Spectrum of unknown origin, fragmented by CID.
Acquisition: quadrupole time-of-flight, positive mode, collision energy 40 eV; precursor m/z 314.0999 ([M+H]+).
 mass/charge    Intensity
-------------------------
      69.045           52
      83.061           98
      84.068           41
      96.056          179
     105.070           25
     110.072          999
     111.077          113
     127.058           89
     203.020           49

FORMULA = C13H19N3O2S2
SMILES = c1c(N(C)S(=O)(=O)c2ccc(C(C)(C)C)s2)cnn1C
